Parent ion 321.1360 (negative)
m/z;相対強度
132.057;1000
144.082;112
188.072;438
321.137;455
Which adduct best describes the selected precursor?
[M-H]-
Formula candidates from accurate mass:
C11H23F4N2O2P (-0.2 ppm), C18H18N4O2 (+0.9 ppm), C14H26O6S (-5.4 ppm), C12H22F4O5 (+9.1 ppm), C10H19FN6O5 (+9.9 ppm); 40 CHNOPSFCl formulas within 10 ppm
Proposed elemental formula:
C18H18N4O2
Major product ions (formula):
188.072 C11H10NO2-, 144.082 C10H10N-, 132.057 C7H6N3-
Unsaturation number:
12
2D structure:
Cc1ccc(C(=O)NCC(=O)Nc2nc3ccccc3[nH]2)cc1C
Instrument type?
Bruker timsTOF Pro 2
Collision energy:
stepped 20/40/60 eV
CCS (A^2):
185.7
